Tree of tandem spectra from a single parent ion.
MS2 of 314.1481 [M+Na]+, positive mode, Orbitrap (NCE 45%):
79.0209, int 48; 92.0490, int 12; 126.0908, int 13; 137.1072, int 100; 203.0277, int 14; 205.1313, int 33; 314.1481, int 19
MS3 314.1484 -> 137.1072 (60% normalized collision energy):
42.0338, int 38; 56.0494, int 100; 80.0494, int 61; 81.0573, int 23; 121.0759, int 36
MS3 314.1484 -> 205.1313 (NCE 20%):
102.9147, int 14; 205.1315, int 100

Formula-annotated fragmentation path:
C15H21N3NaO3+ -(C7H8NNaO3)-> C8H13N2+
C15H21N3NaO3+ -(C5H3NO2)-> C10H18N2NaO+
- State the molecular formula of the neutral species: C15H21N3O3
- Tentative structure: CC(=O)N(CC1CCCN1C(=O)Cc1ccon1)C1CC1
